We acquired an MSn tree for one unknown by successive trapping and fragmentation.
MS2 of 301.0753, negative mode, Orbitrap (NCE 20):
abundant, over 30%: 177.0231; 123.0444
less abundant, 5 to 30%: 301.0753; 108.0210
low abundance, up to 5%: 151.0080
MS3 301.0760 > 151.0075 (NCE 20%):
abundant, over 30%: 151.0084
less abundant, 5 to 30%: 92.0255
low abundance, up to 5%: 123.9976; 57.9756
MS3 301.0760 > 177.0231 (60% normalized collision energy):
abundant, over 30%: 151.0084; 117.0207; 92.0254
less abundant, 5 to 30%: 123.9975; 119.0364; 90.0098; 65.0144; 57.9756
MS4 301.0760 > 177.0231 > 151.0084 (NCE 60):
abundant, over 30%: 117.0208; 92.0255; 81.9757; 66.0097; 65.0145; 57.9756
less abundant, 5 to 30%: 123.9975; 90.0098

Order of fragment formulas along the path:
C14H13N4O2S- -(C9H10O2)-> C5H3N4S-
C14H13N4O2S- -(C7H8O2)-> C7H5N4S- -(C2H2)-> C5H3N4S-
adduct	[M-H]-
formula	C14H14N4O2S
smiles	COc1ccc(OCCSc2ncnc3nc[nH]c23)cc1
